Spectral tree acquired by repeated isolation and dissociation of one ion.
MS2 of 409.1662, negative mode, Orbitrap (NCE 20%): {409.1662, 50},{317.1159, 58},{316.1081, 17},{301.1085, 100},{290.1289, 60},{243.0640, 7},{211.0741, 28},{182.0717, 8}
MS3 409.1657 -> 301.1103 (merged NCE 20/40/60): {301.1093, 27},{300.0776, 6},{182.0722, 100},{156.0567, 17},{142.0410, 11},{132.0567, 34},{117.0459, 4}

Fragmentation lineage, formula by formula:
C25H21N4O2- -(C7H8O)-> C18H13N4O-
State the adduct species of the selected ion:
[M-H]-
Deduce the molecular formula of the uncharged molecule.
C25H22N4O2
Structure, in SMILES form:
c12ccccc1nc1n2C(c2ccccc2OC)C(C(=O)Nc2ccccc2)=C(C)N1
